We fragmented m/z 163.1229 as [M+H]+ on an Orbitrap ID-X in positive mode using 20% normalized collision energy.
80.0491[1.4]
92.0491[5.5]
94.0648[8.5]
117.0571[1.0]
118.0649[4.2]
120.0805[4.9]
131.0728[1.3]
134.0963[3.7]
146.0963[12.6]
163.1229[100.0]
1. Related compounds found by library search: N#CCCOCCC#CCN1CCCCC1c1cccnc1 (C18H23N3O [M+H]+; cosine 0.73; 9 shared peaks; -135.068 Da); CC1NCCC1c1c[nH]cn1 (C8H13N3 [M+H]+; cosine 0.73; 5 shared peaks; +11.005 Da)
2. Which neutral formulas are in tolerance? C10H14N2 (-0.5 ppm)
3. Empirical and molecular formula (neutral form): C10H14N2
4. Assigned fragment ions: 146.0963 C10H12N+; 94.0648 C6H8N+; 92.0491 C6H6N+
5. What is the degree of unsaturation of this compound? 5
6. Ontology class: Alkaloids and derivatives
7. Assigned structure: c1cncc(C2CCCCN2)c1
